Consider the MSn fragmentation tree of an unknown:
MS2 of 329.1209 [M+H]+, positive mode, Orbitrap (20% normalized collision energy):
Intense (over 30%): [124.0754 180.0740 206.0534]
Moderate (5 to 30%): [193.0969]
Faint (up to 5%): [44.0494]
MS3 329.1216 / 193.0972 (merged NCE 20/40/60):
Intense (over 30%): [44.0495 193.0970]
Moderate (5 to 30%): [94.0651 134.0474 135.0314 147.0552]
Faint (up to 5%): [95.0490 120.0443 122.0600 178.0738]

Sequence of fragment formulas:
C14H16F3N4O2+, minus C4H3F3N2 gives C10H13N2O2+
Write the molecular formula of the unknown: C14H15F3N4O2
Suggested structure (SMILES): COc1cccc(NC(=O)NCCn2ccc(C(F)(F)F)n2)c1
